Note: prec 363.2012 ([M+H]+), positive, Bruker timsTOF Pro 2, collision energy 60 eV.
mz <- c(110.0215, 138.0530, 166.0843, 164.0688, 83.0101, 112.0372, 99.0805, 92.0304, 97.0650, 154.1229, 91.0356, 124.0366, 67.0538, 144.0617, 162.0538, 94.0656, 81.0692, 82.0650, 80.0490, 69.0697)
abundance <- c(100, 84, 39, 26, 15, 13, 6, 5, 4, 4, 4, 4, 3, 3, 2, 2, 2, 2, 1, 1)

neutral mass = 362.1930
precursor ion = C16H26F3N4O2+
fragments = 166.0843 C7H11F3N+, 164.0688 C7H9F3N+, 138.0530 C5H7F3N+, 110.0215 C3H3F3N+, 83.0101 C2H2F3+
formula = C16H25F3N4O2
rdbe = 5
groups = secondary amine; tertiary amine; piperidine; trifluoromethyl
smiles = Cc1noc(C(NC2CCN(CC(F)(F)F)CC2)C2CCOCC2)n1
